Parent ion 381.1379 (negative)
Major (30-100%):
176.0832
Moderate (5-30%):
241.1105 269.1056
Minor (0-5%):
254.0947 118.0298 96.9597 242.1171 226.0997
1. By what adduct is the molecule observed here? [M+HCOO]-
2. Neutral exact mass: 336.1398
3. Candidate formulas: C16H18F2N4O2 (-0.3 ppm), C16H26F2OS2 (+1.1 ppm), C8H22F2N6O4S (+1.7 ppm), C11H21F5N4S (-3.0 ppm), C9H15F3N10O (+4.3 ppm); 29 CHNOPSFCl formulas within 5 ppm
4. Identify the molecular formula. C16H18F2N4O2
5. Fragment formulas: 176.0832 C9H10N3O-; 118.0298 C7H4NO-
6. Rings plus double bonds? 9
7. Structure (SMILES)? O=C(Nc1cc(C2CCCC2)[nH]n1)c1ccc(OCC(F)F)nc1
8. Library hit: N-(5-cyclopentyl-1H-pyrazol-3-yl)-6-(2,2-difluoroethoxy)pyridine-3-carboxamide
9. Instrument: Orbitrap ID-X
10. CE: NCE 60%
